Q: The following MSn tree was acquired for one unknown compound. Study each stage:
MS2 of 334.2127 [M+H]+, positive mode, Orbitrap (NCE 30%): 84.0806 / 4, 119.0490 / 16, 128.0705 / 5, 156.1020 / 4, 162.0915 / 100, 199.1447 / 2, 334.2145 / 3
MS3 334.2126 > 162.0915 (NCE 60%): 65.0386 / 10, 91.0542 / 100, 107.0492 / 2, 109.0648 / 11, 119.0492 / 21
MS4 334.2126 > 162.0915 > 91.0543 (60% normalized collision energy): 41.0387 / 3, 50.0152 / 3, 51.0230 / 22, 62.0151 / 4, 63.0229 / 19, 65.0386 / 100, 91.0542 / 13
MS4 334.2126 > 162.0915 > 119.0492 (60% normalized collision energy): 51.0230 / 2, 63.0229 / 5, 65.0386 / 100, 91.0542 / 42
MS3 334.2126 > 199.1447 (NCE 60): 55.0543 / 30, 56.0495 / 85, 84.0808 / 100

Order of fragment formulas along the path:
C18H28N3O3+ -(C8H16N2O2)-> C10H12NO+ -(C3H5NO)-> C7H7+
C18H28N3O3+ -(C8H16N2O2)-> C10H12NO+ -(C2H5N)-> C8H7O+
C18H28N3O3+ -(C8H9NO)-> C10H19N2O2+
formula: C18H27N3O3
smiles: CCOC(=O)N1CCC(NCCNC(=O)c2ccccc2C)CC1
